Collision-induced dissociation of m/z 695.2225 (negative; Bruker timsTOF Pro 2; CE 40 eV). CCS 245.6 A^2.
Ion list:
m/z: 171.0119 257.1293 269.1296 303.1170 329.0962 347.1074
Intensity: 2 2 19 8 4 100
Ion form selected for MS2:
[2M-H]-
What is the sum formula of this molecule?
C17H20N2O4S
MS2 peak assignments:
347.1074 C17H19N2O4S-; 329.0962 C17H17N2O3S-; 303.1170 C16H19N2O2S-; 269.1296 C16H17N2O2-
Structure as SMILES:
O=C(CC1(C(=O)O)CCSC1)Nc1cccc(N2CCCC2=O)c1
